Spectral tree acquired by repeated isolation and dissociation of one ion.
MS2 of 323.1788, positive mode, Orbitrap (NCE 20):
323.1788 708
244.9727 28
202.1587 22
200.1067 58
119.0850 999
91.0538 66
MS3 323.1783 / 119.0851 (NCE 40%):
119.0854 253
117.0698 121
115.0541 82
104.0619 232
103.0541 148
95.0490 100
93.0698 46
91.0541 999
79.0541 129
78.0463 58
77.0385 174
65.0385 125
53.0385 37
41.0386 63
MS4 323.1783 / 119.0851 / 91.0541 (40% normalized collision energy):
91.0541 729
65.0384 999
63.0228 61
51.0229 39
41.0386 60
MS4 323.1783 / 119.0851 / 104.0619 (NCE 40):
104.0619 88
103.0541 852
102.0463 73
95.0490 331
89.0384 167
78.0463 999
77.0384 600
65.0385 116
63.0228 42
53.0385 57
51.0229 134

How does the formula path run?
C17H27N2O2S+, minus C8H16N2O2S gives C9H11+, minus C2H4 gives C7H7+
C17H27N2O2S+, minus C8H16N2O2S gives C9H11+, minus CH3 gives C8H8+
- Precursor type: [M+H]+
- Which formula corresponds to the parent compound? C17H26N2O2S
- Propose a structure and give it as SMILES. Cc1ccc(C)c(CN2CCCC(NS(=O)(=O)C3CC3)C2)c1
